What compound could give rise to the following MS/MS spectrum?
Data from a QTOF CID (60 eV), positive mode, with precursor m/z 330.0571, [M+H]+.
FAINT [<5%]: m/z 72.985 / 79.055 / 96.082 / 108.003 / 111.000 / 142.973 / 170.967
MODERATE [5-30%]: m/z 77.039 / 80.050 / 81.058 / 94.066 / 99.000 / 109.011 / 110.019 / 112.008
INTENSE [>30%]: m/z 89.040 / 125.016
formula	C14H16ClNO4S
smiles	Cc1cc(Cl)ccc1S(=O)(=O)N1CC2CC1(C(=O)O)C2C
